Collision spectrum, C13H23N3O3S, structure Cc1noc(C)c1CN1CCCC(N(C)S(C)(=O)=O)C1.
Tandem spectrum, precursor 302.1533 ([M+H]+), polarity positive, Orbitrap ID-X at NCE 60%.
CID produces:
mz,intensity,formula
43.018,7,
46.995,3,
61.010,2,
62.018,12,
68.049,100,C4H6N+
84.080,17,C5H10N+
110.060,20,C6H8NO+
150.067,2,
